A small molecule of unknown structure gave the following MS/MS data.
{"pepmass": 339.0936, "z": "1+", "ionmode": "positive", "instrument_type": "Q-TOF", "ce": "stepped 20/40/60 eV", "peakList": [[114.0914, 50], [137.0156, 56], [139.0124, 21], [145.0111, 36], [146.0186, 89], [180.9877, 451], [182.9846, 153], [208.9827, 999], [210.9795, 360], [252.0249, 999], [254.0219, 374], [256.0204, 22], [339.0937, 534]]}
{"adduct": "[M+H]+", "formula": "C16H19ClN2O2S", "smiles": "Cc1ccc2c(Cl)c(C(=O)NCCN3CCOCC3)sc2c1"}
